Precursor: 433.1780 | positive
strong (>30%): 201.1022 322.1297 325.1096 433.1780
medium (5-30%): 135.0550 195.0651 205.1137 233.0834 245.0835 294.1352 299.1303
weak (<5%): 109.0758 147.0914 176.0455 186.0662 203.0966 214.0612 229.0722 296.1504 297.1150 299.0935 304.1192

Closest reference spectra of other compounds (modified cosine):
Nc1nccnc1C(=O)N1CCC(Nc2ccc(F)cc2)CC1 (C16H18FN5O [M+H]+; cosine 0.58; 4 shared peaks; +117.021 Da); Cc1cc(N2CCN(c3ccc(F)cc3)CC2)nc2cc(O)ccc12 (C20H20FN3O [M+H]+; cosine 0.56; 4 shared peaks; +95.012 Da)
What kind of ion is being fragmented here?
[M+H]+
Formula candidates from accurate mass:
C16H29N6O4PS (-0.3 ppm), C23H21FN6O2 (-0.6 ppm), C20H25ClF4N4 (+0.8 ppm), C11H30ClN10O2PS (+1.7 ppm), C18H21F5N6O (+2.4 ppm); 94 CHNOPSFCl formulas within 5 ppm
Best-fit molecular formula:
C23H21FN6O2
Which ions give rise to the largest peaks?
325.1096 C17H14FN4O2+, 322.1297 C17H16N5O2+, 201.1022 C12H13N2O+
Identify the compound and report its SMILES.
Cc1cccc(NC(=O)C2CCCN(c3ncnc4onc(-c5ccc(F)cc5)c34)C2)n1
MS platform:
Orbitrap ID-X
Collision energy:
NCE 20%
